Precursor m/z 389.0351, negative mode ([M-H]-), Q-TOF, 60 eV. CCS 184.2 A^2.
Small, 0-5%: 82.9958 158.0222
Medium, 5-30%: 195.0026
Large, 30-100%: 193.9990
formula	C16H14ClF3N2O2S
fragments	193.9990 C7H4ClF3N-
smiles	CC(=O)NC(CC(=O)Nc1ccc(Cl)c(C(F)(F)F)c1)c1cccs1
name	N-[4-chloro-3-(trifluoromethyl)phenyl]-3-acetamido-3-(thiophen-2-yl)propanamide
